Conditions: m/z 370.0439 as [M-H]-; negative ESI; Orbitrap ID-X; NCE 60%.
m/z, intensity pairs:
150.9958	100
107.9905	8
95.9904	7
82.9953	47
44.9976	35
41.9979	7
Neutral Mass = 371.0511
Precursor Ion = C16H12N5O2S2-
Fragments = 41.9979 CNO-
Diagnostic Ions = 41.9979 = cyanate
Formula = C16H13N5O2S2
Rdbe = 13
Groups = amide; thiophene; pyrazole
Smiles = Cn1nccc1C(=O)NCc1ccc(-c2nc(-c3cccs3)no2)s1
Name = 1-METHYL-N-({5-[3-(THIOPHEN-2-YL)-1,2,4-OXADIAZOL-5-YL]THIOPHEN-2-YL}METHYL)-1H-PYRAZOLE-5-CARBOXAMIDE
